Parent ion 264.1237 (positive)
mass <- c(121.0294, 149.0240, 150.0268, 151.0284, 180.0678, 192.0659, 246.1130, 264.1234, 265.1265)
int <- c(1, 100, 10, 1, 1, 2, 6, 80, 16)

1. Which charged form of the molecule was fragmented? [M+H]+
2. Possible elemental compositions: C14H17NO4 (+2.5 ppm), C15H13N5 (-2.6 ppm), C12H14FN5O (-6.9 ppm); 15 CHNOPSFCl formulas within 10 ppm
3. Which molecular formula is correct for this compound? C14H17NO4
4. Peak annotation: 246.1130 C14H16NO3+; 149.0240 C8H5O3+
5. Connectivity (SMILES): CN(CC1CCOC1)C(=O)c1cccc(C(=O)O)c1
6. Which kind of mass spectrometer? Bruker timsTOF Pro 2
7. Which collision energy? 20 eV
8. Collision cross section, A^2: 160.4
